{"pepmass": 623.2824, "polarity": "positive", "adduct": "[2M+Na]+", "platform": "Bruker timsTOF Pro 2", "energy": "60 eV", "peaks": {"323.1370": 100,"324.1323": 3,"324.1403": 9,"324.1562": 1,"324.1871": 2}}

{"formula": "C17H20N2O3", "precursor_ion": "C34H40N4NaO6+", "fragments": "323.1370 C17H20N2NaO3+"}
